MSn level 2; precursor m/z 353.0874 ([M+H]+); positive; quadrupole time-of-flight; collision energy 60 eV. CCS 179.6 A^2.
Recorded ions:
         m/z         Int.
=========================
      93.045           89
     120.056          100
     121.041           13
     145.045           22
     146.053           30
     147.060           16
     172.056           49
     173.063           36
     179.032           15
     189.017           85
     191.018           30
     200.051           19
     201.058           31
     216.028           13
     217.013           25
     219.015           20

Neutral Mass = 352.0794
Fragments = 93.045 C5H5N2+
Formula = C18H13FN4OS
Rdbe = 14
Groups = benzene ring; thiophene; pyrimidine; aryl fluoride
Smiles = Cc1sc2nc(Cc3ccncn3)[nH]c(=O)c2c1-c1ccc(F)cc1
